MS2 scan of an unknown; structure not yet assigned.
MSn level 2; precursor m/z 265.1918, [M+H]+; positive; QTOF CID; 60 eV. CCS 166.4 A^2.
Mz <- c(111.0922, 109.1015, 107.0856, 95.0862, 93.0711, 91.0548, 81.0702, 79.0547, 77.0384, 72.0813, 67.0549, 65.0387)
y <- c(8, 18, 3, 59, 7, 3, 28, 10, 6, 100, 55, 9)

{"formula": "C15H24N2O2", "smiles": "CC1(C)CNC(=O)C1NC(=O)CC1CC2CCC1C2"}
